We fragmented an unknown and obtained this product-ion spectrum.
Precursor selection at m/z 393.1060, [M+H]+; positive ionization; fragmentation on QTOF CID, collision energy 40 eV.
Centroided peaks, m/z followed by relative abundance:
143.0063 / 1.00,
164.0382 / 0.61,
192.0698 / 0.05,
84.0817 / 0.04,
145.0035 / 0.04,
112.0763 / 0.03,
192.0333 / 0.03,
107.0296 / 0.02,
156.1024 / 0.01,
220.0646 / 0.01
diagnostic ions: 84.0817 = tetrahydropyridinium (piperidine type)
formula: C16H22ClFN2O4S
smiles: CCOC(=O)C1CCCN(S(=O)(=O)N(C)Cc2c(F)cccc2Cl)C1
